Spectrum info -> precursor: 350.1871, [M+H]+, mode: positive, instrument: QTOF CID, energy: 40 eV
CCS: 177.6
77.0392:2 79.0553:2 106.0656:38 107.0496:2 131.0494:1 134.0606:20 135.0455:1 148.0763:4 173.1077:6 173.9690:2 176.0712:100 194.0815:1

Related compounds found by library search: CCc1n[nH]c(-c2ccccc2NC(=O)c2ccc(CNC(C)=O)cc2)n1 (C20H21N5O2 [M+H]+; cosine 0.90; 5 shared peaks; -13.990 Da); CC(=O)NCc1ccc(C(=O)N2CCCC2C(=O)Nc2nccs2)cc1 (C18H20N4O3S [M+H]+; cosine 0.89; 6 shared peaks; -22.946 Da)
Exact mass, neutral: 349.1790
Possible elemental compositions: C21H23N3O2 (+2.3 ppm), C20H28ClNO2 (-3.0 ppm), C13H28ClN7S (-4.9 ppm), C17H19N9 (+10.0 ppm); 39 CHNOPSFCl formulas within 10 ppm
Suggest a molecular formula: C21H23N3O2
Which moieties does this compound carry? amide; aniline nitrogen; benzene ring
Structure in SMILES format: CC(=O)NCc1cccc(C(=O)N2CCN(C3CC3)c3ccccc32)c1
